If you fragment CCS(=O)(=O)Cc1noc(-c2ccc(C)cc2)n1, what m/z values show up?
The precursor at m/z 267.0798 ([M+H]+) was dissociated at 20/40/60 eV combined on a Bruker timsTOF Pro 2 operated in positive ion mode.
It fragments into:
119.050 100
91.055 58
174.079 44
267.081 43
143.073 5
65.039 3
118.065 3
191.082 3
117.057 2
